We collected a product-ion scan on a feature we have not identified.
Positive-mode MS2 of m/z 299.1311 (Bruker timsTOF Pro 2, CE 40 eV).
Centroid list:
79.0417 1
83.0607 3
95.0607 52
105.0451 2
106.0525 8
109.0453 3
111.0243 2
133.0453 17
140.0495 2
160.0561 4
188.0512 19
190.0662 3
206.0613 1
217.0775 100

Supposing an [M+H]+ ion, M works out to 299.1311 - 1.0073 = 298.1238 Da.
Accurate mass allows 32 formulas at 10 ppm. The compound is C16H15FN4O (+2.8 ppm, 11 rings plus double bonds).
MS2 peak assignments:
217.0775 C12H10FN2O+, loss of C4H6N2
188.0512 C11H7FNO+, loss of C5H9N3
160.0561 C10H7FN+, loss of C6H9N3O
106.0525 C6H6N2+, loss of C10H10FN2O
95.0607 C5H7N2+, loss of C11H9FN2O
Bond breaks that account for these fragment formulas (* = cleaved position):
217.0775 *CNc1ccc(Oc2ccc(F)cc2)cn1
188.0512 *c1ccc(Oc2ccc(F)cc2)cn1
106.0525 *CNc1ccc(*)cn1
95.0607 *Cc1cnn(C)c1
In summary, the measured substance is Cn1cc(CNc2ccc(Oc3ccc(F)cc3)cn2)cn1, of composition C16H15FN4O.
